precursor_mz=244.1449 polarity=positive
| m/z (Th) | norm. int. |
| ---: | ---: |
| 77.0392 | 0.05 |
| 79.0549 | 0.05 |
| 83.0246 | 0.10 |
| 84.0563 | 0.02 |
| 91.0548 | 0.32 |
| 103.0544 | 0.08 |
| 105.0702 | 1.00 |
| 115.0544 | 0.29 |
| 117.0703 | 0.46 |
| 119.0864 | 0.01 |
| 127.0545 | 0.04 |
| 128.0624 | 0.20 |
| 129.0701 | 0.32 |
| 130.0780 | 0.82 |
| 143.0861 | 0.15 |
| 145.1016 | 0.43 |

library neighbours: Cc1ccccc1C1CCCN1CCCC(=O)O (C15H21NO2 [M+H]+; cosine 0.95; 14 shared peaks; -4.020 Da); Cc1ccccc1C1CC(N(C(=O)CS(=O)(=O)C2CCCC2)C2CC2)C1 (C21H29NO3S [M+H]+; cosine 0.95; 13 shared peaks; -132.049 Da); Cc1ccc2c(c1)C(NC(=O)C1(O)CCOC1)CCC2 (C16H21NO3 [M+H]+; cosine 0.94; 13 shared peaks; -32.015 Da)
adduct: [M+H]+
neutral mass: 243.1372
formula: C14H17N3O
precursor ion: C14H18N3O+
fragments: 145.1016 C11H13+, 130.0780 C10H10+, 129.0701 C10H9+, 128.0624 C10H8+, 117.0703 C9H9+, 115.0544 C9H7+, 105.0702 C8H9+, 91.0548 C7H7+
diagnostic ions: 91.0548 = benzyl/tropylium
smiles: c1(C)nnc(N2CCCC2c2ccccc2C)o1
instrument: Bruker timsTOF Pro 2
collision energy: 40 eV
ccs: 153.8
